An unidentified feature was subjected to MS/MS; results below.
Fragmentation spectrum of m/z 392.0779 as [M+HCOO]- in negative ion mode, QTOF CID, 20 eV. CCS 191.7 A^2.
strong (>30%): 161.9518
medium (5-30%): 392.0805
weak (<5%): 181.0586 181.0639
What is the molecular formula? C14H19Cl2N3O3. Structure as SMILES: O=C(NCCOc1ncc(Cl)cc1Cl)NCCC1(O)CCC1.
